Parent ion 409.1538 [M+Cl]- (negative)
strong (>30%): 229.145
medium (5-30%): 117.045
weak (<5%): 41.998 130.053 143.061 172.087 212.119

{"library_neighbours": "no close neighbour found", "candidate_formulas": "C13H26N8O3S (-1.2 ppm), C15H29F3N2O3S (-1.9 ppm), C21H22N6O (-3.0 ppm), C16H33F2O3PS (-3.2 ppm), C21H27FN2OS (+4.2 ppm); 37 CHNOPSFCl formulas within 5 ppm", "formula": "C21H22N6O", "precursor_ion": "C21H22ClN6O-", "diagnostic_ions": "41.998 = cyanate", "class": "Benzenoids > Benzene and substituted derivatives > N-phenylureas", "smiles": "CN1CCC(NC(=O)Nc2ccc(C#N)cc2)CC1c1nc2ccccc2[nH]1", "name": "Glasdegib", "instrument": "Orbitrap ID-X", "collision_energy": "NCE 60%"}
